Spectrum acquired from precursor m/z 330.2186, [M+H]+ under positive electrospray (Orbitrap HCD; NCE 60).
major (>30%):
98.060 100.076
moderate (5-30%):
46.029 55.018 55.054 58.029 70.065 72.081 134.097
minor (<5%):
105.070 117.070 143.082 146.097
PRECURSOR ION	C19H28N3O2+
FORMULA	C19H27N3O2
GROUPS	amide, lactam, tertiary amine, benzene ring
SMILES	CCC(CNC(=O)C1CCCC(=O)N1)N1CCc2ccccc2C1
